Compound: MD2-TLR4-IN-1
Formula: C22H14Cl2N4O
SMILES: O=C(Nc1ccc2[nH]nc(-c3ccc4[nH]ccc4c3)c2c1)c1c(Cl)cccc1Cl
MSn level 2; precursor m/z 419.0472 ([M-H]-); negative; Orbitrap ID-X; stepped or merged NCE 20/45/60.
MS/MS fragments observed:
Dominant: 273.0770, 419.0455
Intermediate: 244.0631, 272.0692
